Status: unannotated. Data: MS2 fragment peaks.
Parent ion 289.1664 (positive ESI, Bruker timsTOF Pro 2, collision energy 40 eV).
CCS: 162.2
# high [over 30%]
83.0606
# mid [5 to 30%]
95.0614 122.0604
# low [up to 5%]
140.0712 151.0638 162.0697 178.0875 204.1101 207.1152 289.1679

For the [M+H]+ case the neutral comes to 289.1664 - 1.0073 = 288.1591 Da.
Formula: C15H20N4O2, +1.7 ppm, RDBE 8 (one of 15 candidates at 10 ppm).
So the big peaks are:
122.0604 C7H8NO+, loss of C8H13N3O
95.0614 C5H7N2+, loss of C10H14N2O2
83.0606 C4H7N2+, loss of C11H14N2O2
Conclusion: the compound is COc1ccc(C2OCCC2NCc2cncn2C)cn1, formula C15H20N4O2.
